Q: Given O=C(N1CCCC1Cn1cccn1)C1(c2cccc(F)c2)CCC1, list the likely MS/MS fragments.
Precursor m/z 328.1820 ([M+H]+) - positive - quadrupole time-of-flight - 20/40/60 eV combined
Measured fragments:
| m/z | I(rel) | annotation |
| ---: | ---: | ---: |
| 101.0392 | 88 |  |
| 109.0455 | 425 | C7H6F+ |
| 121.0455 | 443 | C8H6F+ |
| 129.0705 | 44 |  |
| 134.0532 | 55 | C9H7F+ |
| 149.0769 | 425 | C10H10F+ |
| 202.1028 | 75 | C13H13FN+ |
| 228.1183 | 44 | C15H15FN+ |
| 230.1343 | 136 | C15H17FN+ |
| 232.1136 | 541 | C14H15FNO+ |
| 260.1448 | 999 | C16H19FNO+ |
| 328.1822 | 341 | C19H23FN3O+ |
Collision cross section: 176.6
